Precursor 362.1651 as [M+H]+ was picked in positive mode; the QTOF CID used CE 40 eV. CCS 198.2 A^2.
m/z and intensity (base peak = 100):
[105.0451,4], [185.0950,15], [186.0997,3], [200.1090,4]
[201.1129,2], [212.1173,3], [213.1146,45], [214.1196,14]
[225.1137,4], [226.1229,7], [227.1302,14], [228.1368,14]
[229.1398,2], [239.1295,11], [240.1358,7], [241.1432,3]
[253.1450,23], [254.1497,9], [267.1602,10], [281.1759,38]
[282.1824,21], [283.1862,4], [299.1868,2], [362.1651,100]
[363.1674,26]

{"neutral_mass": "361.1572", "precursor_ion": "C17H24N5O2S+", "fragments": "282.1824 C17H22N4+, 281.1759 C17H21N4+, 253.1450 C15H17N4+, 227.1302 C13H15N4+, 213.1146 C12H13N4+", "formula": "C17H23N5O2S", "rdbe": "9", "groups": "aniline nitrogen, sulfonamide, pyridine, piperidine, pyrimidine", "smiles": "CCc1cc(N2CCC(CS(N)(=O)=O)CC2)nc(-c2ccncc2)n1"}
